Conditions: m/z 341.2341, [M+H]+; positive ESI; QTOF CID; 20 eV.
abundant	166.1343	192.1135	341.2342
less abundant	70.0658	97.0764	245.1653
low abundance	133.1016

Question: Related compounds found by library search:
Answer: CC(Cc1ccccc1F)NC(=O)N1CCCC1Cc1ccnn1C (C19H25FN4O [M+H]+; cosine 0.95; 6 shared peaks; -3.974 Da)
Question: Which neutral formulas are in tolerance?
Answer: C20H28N4O (+1.5 ppm), C15H28F4N4 (+5.3 ppm), C13H33N4O4P (+8.5 ppm); 22 CHNOPSFCl formulas within 10 ppm
Question: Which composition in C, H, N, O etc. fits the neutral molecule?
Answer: C20H28N4O
Question: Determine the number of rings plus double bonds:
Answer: 9
Question: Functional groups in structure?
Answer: urea; benzene ring; pyrrolidine; pyrazole
Question: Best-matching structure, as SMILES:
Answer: Cc1cccc(C)c1CCNC(=O)N1CCCC1Cc1ccnn1C
